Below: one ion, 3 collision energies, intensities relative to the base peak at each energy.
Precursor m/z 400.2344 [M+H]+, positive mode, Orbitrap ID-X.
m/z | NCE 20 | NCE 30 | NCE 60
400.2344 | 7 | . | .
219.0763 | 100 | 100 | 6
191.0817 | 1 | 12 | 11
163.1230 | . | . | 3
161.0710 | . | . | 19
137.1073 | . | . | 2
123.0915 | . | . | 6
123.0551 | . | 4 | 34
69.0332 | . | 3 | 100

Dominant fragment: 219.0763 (C11H11N2O3+) at low energy, 69.0332 (C4H5O+) at high energy.
Question: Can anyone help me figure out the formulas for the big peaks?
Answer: 219.0763 C11H11N2O3+, 191.0817 C10H11N2O2+, 161.0710 C9H9N2O+, 123.0551 C6H7N2O+, 69.0332 C4H5O+
Question: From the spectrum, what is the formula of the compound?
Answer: C21H29N5O3
Question: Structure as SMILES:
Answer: Cc1nn(C)c(C)c1CCCN(C)C(=O)COc1ccc(NC(=O)C2CC2)cn1
Question: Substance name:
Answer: N-[6-({METHYL[3-(1,3,5-TRIMETHYL-1H-PYRAZOL-4-YL)PROPYL]CARBAMOYL}METHOXY)PYRIDIN-3-YL]CYCLOPROPANECARBOXAMIDE
